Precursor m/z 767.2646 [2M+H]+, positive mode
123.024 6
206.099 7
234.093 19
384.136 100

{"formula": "C20H18FN3O4", "smiles": "O=C(Nc1ccc2oc(=O)[nH]c2c1)C1CCN(C(=O)c2ccc(F)cc2)CC1", "instrument": "Bruker timsTOF Pro 2", "collision_energy": "40 eV", "ccs": "260.7"}
